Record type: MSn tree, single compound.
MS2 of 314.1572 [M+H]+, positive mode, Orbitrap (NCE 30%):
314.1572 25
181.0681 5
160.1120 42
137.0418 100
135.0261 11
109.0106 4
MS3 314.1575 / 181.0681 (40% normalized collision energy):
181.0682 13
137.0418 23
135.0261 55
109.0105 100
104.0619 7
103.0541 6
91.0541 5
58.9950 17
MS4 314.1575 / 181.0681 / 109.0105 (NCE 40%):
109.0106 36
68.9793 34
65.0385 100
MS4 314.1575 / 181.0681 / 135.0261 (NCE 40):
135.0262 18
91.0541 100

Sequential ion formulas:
C19H24NOS+, minus C9H11N gives C10H13OS+, minus C4H8O gives C6H5S+
C19H24NOS+, minus C9H11N gives C10H13OS+, minus C2H6O gives C8H7S+
Proposed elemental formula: C19H23NOS. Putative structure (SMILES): c1ccc(SCCOCCN2CCc3ccccc3C2)cc1.
